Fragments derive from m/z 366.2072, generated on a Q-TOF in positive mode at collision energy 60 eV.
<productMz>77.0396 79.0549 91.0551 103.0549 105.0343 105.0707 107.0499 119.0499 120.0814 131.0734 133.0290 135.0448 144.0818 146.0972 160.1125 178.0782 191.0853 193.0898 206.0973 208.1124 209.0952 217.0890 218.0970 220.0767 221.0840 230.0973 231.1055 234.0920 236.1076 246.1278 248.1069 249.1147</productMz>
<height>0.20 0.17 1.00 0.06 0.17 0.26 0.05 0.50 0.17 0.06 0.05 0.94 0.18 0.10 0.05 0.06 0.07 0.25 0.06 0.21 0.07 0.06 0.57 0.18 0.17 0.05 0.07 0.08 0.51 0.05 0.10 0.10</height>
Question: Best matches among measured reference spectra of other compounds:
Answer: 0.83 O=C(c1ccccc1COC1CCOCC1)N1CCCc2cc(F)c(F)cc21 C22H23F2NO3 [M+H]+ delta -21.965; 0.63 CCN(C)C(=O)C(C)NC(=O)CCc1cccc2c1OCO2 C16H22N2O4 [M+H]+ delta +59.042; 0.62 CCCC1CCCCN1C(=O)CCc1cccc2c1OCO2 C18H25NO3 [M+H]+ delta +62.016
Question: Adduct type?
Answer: [M+H]+
Question: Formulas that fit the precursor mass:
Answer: C23H27NO3 (+2.3 ppm), C15H31N3O5S (+4.1 ppm), C18H33F2NS2 (-6.4 ppm); 38 CHNOPSFCl formulas within 10 ppm
Question: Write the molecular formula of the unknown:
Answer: C23H27NO3
Question: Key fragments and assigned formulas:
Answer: 236.1076 C16H14NO+, 218.0970 C16H12N+, 208.1124 C15H14N+, 193.0898 C14H11N+, 135.0448 C8H7O2+, 119.0499 C8H7O+, 105.0707 C8H9+, 91.0551 C7H7+
Question: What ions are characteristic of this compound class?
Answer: 91.0551 = benzyl/tropylium, 77.0396 = phenyl
Question: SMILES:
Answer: Cc1ccc2c(c1)N(C(=O)c1ccccc1COC1CCOCC1)CCC2
